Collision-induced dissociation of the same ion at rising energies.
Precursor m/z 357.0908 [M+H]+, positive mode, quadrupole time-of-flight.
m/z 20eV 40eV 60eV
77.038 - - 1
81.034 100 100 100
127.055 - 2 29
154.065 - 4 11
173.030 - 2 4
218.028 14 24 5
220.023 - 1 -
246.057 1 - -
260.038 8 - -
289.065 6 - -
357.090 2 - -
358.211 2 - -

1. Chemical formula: C18H16N2O4S
2. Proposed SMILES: O=C(CCN1c2cccc3cccc(c23)S1(=O)=O)NCc1ccco1
